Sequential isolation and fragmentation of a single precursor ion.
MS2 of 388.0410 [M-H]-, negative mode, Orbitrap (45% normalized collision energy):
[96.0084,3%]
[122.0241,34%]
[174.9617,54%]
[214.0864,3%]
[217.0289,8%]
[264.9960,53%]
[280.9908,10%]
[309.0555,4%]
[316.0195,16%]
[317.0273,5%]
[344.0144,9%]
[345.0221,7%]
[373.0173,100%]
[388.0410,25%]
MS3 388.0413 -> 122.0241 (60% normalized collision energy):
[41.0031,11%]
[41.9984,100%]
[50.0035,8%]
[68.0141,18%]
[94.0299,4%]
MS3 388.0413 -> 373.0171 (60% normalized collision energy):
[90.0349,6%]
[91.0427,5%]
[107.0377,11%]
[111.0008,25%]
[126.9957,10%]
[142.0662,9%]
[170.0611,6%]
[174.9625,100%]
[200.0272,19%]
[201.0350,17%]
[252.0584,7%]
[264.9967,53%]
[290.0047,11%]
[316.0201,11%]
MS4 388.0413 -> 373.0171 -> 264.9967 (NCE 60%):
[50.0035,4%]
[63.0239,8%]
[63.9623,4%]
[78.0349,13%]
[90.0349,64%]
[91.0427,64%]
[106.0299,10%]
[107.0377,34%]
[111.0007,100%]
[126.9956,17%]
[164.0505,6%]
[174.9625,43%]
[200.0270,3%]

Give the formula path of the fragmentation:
C19H15ClNO4S- -(CH3)-> C18H12ClNO4S-
Formula: C19H16ClNO4S
Smiles: COc1ccc(Oc2ccc(NS(=O)(=O)c3ccc(Cl)cc3)cc2)cc1
